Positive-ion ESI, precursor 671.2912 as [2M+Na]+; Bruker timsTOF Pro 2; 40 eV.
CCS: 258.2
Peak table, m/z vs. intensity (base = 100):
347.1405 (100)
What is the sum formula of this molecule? C16H24N2O3S
